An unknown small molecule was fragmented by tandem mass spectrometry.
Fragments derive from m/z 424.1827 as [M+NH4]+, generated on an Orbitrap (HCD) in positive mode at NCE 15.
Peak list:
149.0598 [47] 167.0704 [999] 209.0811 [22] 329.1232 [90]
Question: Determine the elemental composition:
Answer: C17H26O11
Question: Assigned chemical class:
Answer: Lipids and lipid-like molecules > Prenol lipids > Terpene glycosides
Question: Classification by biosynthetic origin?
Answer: Terpenoids / Monoterpenoids / Iridoids monoterpenoids
Question: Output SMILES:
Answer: O=C(C)OC1(C)CC(O)C2(O)C=COC(OC3OC(CO)C(O)C(O)C3O)C12
Question: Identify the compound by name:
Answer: 8-O-Acetylharpagide
Question: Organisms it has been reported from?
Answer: Ajuga decumbens, Ajuga reptans, Scrophularia scorodonia, Ajuga taiwanensis, among others
